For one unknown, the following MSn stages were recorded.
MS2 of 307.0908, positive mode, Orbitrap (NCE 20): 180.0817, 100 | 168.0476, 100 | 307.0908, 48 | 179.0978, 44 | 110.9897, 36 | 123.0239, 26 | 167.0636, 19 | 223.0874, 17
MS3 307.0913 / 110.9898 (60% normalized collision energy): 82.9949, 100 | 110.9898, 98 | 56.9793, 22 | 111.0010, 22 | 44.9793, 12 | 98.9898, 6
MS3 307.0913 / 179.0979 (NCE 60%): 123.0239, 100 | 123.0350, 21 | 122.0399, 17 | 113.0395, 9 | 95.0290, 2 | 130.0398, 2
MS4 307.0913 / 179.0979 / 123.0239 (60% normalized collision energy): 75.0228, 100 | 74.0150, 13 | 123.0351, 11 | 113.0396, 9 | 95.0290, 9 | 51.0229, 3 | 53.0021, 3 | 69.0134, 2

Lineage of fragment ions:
C15H16FN2O2S+, minus C10H13FN2O gives C5H3OS+
C15H16FN2O2S+, minus C5H4O2S gives C10H12FN2+, minus FH9N2 gives C10H3+
- What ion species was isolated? [M+H]+
- What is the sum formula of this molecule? C15H15FN2O2S
- Annotation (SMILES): O=C(NCCCNC(=O)c1ccccc1F)c1cccs1
